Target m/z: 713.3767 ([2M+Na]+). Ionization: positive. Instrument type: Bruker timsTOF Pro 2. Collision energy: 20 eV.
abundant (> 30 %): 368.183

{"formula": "C20H27NO4", "fragments": "368.183 C20H27NNaO4+"}
